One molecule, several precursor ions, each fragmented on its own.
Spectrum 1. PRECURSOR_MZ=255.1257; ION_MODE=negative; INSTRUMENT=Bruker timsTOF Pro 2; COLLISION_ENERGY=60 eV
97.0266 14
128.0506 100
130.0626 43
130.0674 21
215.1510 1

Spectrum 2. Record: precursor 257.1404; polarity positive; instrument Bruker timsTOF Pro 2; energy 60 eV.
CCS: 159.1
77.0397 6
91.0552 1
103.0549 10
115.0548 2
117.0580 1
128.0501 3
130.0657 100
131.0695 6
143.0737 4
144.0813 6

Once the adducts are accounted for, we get 256.1330 from 255.1257 as [M-H]-, 256.1331 from 257.1404 as [M+H]+.
Formula	C14H16N4O
Fragments	from the [M-H]- precursor, 130.0674 C9H8N-; 128.0506 C9H6N-; 97.0266 C3H3N3O-
Smiles	O=c1nc(CN2CC3(CCC3)c3ccccc32)[nH][nH]1
